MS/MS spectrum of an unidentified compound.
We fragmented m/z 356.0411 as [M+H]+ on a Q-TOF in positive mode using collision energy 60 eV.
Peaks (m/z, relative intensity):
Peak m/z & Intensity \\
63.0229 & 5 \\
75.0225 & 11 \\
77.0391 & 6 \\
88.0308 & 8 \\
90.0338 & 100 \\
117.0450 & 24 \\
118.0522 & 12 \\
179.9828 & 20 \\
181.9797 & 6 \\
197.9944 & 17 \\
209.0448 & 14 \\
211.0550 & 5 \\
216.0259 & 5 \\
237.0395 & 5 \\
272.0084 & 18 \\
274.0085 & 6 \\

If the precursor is [M+H]+, then M = 356.0411 - 1.0073 = 355.0338 Da.
Taking C15H9ClF3N3O2 from the 131 candidates at 10 ppm (+0.8 ppm error, RDBE 11).
Fragment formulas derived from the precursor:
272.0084 C12H6ClF3NO+, loss of C3H4N2O
209.0448 C11H6F3N+, loss of C4H4ClN2O2
197.9944 C6H4ClF3NO+, loss of C9H6N2O
179.9828 C6H2ClF3N+, loss of C9H8N2O2
117.0450 C7H5N2+, loss of C8H5ClF3NO2
Q: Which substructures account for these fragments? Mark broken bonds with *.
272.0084 *c1ccc(Oc2ncc(C(F)(F)F)cc2Cl)cc1
197.9944 *Oc1ncc(C(F)(F)F)cc1Cl
179.9828 *c1ncc(C(F)(F)F)cc1Cl
ID: Cc1nc(-c2ccc(Oc3ncc(C(F)(F)F)cc3Cl)cc2)no1  FORMULA: C15H9ClF3N3O2
